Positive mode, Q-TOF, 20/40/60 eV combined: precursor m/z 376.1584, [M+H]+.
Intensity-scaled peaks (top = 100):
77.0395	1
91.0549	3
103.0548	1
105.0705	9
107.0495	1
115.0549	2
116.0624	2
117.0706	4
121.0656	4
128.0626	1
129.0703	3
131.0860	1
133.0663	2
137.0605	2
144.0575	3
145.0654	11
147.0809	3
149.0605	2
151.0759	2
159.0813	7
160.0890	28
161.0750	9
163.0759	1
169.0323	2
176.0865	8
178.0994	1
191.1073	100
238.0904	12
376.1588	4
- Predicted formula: C20H25NO4S
- Functional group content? methoxy; sulfonamide; benzene ring; pyrrolidine
- Report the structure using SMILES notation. COc1ccc(C2CCCN2S(=O)(=O)c2cc(C)ccc2C)cc1OC
